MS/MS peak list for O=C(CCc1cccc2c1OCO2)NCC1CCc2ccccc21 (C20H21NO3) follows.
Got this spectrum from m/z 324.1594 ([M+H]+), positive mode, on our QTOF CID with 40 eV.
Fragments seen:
strong (>30%): 131.0862 135.0449
medium (5-30%): 91.0553 116.0629 129.0708 149.0603
weak (<5%): 115.0550 119.0499
Ion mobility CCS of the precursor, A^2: 175.9
